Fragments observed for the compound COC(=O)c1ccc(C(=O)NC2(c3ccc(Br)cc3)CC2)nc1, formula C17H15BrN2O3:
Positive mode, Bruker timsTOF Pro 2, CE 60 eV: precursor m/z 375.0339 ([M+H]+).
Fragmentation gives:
92.0497 13
93.0207 11
108.0442 3
115.0543 70
116.0620 100
136.0394 42
CCS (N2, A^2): 187.6
